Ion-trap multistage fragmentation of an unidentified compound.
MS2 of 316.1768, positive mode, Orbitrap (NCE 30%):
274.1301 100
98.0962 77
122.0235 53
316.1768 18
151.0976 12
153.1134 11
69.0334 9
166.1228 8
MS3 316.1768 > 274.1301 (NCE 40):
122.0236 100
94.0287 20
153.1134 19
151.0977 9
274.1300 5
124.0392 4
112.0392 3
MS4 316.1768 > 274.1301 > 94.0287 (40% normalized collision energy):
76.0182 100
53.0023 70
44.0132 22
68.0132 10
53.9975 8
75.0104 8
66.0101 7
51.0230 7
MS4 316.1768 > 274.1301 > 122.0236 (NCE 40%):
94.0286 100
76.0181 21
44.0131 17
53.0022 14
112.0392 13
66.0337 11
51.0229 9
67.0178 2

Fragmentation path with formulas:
C16H22N5O2+ -(C3H6)-> C13H16N5O2+ -(C8H12N4O)-> C5H4NO+
C16H22N5O2+ -(C3H6)-> C13H16N5O2+ -(C7H12N4)-> C6H4NO2+
Determine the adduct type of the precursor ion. [M+H]+. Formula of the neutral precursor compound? C16H21N5O2. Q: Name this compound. 5-{4-[4-(propan-2-yl)-4H-1,2,4-triazol-3-yl]piperidine-1-carbonyl}pyridin-3-ol. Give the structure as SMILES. CC(C)n1cnnc1C1CCN(C(=O)c2cncc(O)c2)CC1.
